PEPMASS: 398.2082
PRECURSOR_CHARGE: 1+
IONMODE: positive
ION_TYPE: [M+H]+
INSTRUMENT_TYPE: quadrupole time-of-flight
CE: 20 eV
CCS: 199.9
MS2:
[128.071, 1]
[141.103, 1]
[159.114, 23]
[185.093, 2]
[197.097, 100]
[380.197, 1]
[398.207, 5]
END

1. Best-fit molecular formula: C22H27N3O4
2. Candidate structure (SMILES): C1(CC(=O)NC)CN(C(=O)NCc2ccc(-c3cccc(OC)c3)cc2)CC1O
